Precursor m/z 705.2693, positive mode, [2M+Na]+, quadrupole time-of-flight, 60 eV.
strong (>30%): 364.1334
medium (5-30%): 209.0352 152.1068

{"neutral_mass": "341.1409", "precursor_ion": "C30H46N6NaO8S2+", "fragments": "209.0352 C7H10N2NaO2S+", "formula": "C15H23N3O4S", "rdbe": "6", "groups": "sulfone; methoxy; urea; pyridine", "smiles": "COCC1(CNC(=O)NCc2ncccc2S(C)(=O)=O)CCC1"}
